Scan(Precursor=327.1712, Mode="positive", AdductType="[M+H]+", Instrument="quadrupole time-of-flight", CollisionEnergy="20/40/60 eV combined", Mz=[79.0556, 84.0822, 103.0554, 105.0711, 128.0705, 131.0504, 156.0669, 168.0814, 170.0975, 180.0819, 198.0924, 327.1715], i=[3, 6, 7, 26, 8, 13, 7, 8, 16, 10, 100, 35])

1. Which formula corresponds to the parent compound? C19H22N2O3
2. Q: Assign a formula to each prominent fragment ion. 198.0924 C13H12NO+; 170.0975 C12H12N+; 105.0711 C8H9+
3. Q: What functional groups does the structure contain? carboxylic acid, amide, benzene ring, pyrrolidine
4. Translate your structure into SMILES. CC1(C(=O)O)CCN(C(=O)c2cccn2CCc2ccccc2)C1
